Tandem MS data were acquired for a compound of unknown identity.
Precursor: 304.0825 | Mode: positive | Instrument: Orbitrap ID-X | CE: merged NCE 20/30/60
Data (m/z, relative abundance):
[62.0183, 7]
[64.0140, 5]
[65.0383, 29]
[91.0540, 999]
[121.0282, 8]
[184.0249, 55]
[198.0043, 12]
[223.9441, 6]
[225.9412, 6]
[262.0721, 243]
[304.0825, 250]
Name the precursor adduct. [M+H]+
Proposed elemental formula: C16H17NOS2
Structure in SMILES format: CSc1cc(C)n(Cc2ccccc2)c(=S)c1C(C)=O
